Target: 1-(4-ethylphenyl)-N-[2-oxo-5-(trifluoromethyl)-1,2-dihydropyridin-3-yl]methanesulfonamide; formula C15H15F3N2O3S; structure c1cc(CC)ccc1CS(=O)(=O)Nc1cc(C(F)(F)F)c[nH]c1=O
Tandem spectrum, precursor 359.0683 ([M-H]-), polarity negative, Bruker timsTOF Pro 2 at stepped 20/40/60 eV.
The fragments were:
Weak [below 5%]: [63.9625,101.0082,149.0093,295.1063]
Medium [5-30%]: [157.0223,183.0487]
Strong [above 30% of base peak]: [148.0257,176.0206,177.0281,359.0677]
Collision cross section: 171.3
